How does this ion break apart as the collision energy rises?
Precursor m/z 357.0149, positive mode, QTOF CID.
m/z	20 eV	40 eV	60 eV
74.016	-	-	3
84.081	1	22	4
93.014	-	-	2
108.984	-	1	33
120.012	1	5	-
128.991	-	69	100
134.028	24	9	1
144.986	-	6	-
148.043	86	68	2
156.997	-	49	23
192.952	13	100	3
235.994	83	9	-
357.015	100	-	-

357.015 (C11H15ClFN2O4S2+) is most intense at low collision energy but is overtaken by 128.991 (C6H3ClF+) at high collision energy.
1. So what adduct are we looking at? [M+H]+
2. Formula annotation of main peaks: 235.994 C8H8ClFNO2S+, 148.043 C5H10NO2S+, 134.028 C4H8NO2S+, 128.991 C6H3ClF+, 108.984 C6H2Cl+, 84.081 C5H10N+
3. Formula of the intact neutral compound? C11H14ClFN2O4S2
4. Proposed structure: O=S(=O)(NCCN1CCCS1(=O)=O)c1cccc(Cl)c1F
